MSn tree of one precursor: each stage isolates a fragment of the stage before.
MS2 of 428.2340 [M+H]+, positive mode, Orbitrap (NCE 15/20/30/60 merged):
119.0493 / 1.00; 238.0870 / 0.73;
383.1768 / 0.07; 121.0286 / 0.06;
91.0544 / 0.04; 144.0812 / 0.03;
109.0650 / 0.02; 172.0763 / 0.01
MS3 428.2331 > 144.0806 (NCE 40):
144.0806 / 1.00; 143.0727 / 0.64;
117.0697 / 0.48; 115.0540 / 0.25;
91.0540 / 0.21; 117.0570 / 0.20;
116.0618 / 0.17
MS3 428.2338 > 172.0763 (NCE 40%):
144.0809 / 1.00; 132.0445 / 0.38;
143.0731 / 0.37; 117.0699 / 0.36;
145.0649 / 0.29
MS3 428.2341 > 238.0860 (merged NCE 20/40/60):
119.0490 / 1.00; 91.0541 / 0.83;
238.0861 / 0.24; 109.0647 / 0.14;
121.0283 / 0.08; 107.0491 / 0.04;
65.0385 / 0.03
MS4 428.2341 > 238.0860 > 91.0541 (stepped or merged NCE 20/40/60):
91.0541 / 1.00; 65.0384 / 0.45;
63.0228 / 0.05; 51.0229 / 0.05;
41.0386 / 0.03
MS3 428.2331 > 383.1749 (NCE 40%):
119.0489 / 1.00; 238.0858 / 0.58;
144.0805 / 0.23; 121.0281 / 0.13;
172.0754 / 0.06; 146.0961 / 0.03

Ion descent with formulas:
C27H30N3O2+ -(C17H20N2O2)-> C10H10N+
C27H30N3O2+ -(C16H20N2O)-> C11H10NO+
C27H30N3O2+ -(C12H18N2)-> C15H12NO2+ -(C8H5NO2)-> C7H7+
C27H30N3O2+ -(C2H7N)-> C25H23N2O2+
- State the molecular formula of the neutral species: C27H29N3O2
- Best-matching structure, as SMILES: Cc1ccccc1C(=O)Nc1ccc(C(=O)N2CCCC(N(C)C)c3ccccc32)cc1
- Compound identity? Mozavaptan
